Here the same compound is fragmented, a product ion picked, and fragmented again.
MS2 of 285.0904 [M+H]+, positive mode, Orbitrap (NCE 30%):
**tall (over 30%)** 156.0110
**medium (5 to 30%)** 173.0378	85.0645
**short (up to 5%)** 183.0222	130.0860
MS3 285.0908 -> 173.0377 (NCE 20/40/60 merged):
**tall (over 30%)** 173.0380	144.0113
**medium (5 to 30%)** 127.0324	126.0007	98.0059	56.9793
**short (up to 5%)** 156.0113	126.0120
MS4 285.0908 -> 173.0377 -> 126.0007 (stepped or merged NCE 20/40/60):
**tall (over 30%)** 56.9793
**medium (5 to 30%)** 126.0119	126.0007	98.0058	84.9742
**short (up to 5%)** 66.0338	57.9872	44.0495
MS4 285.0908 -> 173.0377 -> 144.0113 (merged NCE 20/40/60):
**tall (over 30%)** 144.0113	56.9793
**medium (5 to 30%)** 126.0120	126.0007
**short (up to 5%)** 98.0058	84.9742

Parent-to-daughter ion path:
C12H17N2O4S+ -(C6H8O2)-> C6H9N2O2S+ -(CH5NO)-> C5H4NOS+
C12H17N2O4S+ -(C6H8O2)-> C6H9N2O2S+ -(CH3N)-> C5H6NO2S+
1. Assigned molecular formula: C12H16N2O4S
2. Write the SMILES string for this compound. c1sc(CCNC(=O)C2CCCCO2)nc1C(=O)O
